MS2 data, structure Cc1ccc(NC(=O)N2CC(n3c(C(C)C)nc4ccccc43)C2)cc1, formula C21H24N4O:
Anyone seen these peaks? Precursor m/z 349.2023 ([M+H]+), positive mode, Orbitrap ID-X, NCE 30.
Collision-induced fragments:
LOW ABUNDANCE, up to 5%: [216.1494]
LESS ABUNDANT, 5 to 30%: [187.1230]
ABUNDANT, over 30%: [56.0494, 161.1072, 349.2021]
